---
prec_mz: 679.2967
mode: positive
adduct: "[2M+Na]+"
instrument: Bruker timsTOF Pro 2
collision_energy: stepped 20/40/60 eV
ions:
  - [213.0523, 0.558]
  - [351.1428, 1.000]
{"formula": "C17H20N4O3", "precursor_ion": "C34H40N8NaO6+", "groups": "amide; phenol; benzene ring; pyrimidine", "smiles": "CC1(C)Cc2ccc(C(=O)NCCNc3ncccn3)c(O)c2O1"}
